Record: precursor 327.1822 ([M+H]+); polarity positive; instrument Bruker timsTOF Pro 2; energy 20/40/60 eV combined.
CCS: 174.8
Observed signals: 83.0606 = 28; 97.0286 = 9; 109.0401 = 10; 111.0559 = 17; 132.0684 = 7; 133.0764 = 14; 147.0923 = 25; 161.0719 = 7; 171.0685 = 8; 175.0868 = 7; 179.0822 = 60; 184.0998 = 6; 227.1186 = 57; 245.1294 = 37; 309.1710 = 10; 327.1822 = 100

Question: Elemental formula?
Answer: C18H22N4O2
Question: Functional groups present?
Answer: amide, aniline nitrogen, benzene ring, imidazole
Question: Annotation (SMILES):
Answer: CN1CCN(C(=O)C2CCOC2c2nccn2C)c2ccccc21
Question: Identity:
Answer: 1-methyl-4-[(2R,3R)-2-(1-methyl-1H-imidazol-2-yl)oxolane-3-carbonyl]-1,2,3,4-tetrahydroquinoxaline
